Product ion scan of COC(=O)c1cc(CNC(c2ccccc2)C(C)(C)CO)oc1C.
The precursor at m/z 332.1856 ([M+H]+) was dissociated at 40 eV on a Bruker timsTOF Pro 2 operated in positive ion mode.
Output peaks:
91.0546:9[C7H7+] 93.0339:4[C6H5O+] 105.0703:13[C8H9+] 121.0288:100[C7H5O2+] 153.0551:52[C8H9O3+]
